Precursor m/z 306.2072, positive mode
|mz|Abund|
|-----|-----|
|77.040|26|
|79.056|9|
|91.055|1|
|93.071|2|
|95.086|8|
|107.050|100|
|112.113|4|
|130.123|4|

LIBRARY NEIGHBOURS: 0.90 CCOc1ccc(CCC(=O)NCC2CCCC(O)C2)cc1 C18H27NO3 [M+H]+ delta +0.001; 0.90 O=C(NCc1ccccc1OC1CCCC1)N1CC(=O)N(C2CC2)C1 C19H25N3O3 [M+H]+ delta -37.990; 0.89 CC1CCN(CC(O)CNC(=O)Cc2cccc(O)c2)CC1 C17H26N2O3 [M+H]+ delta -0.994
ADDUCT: [M+H]+
FORMULA: C18H27NO3
DIAGNOSTIC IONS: 77.040 = phenyl
SMILES: CC(C)Oc1cccc(CC(=O)N2CCC(CO)CC2C)c1
INSTRUMENT: Bruker timsTOF Pro 2
COLLISION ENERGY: 60 eV
CCS: 181.8
